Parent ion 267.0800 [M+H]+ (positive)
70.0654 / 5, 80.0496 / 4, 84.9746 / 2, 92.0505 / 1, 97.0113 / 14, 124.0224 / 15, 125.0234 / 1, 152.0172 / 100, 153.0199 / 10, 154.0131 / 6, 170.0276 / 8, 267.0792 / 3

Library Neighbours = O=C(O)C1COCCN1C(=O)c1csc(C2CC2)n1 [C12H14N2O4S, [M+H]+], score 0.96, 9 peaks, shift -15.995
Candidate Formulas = C12H14N2O3S (+0.8 ppm), C11H16ClFO4 (+2.3 ppm), C8H13F2N4O2P (-6.4 ppm), C12H17ClF2S (+7.4 ppm); 32 CHNOPSFCl formulas within 10 ppm
Formula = C12H14N2O3S
Smiles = O=C(O)CN(C(=O)c1csc(C2CC2)n1)C1CC1
Name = 2-[N-cyclopropyl-1-(2-cyclopropyl-1,3-thiazol-4-yl)formamido]acetic acid
Instrument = Bruker timsTOF Pro 2
Collision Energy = stepped 20/40/60 eV
Ccs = 158.6
